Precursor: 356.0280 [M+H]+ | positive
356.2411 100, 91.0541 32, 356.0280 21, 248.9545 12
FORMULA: C18H14BrNO2
FRAGMENTS: 248.9545 C11H6BrO2+; 91.0541 C7H7+
INSTRUMENT: Orbitrap ID-X
COLLISION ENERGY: NCE 20%
